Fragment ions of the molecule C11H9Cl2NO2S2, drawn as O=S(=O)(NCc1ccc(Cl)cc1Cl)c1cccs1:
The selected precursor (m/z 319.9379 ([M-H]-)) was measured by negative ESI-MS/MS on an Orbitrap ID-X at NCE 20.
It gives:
mz	abundance	label
64.970	17	HO2S-
146.957	3	C4H3O2S2-
235.934	4	C7H4Cl2NO2S-
319.938	100	C11H8Cl2NO2S2-
